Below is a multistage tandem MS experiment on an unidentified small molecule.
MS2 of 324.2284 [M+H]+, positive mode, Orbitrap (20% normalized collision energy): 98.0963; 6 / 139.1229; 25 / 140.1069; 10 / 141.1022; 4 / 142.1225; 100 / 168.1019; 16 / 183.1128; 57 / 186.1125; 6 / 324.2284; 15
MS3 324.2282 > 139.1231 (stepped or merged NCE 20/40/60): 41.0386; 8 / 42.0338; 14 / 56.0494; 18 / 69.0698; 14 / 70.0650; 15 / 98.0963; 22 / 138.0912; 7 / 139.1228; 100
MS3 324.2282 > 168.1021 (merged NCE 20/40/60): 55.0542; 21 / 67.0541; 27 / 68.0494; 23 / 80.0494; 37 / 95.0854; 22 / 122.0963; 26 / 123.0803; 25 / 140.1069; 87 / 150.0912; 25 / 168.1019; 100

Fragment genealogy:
C17H30N3O3+ -(C9H15NO3)-> C8H15N2+
C17H30N3O3+ -(C8H16N2O)-> C9H14NO2+
FORMULA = C17H29N3O3
SMILES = CC(=O)N1CCC(NC(=O)N2CCC(C3CCOC3)C2)C(C)C1
